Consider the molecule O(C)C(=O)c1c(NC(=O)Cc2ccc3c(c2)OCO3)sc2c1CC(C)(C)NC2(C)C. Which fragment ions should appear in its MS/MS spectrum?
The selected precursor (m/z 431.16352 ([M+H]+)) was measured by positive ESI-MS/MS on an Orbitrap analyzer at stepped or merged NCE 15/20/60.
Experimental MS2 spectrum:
# major [> 30 %]
374.10500 [C19H20NO5S+], 58.06472 [C3H8N+], 198.05822 [C9H12NO2S+]
# moderate [5–30 %]
212.07381 [C10H14NO2S+], 180.04753 [C9H10NOS+], 135.04368 [C8H7O2+], 431.16270 [C22H27N2O5S+]
# minor [≤ 5 %]
238.08972 [C12H16NO2S+]
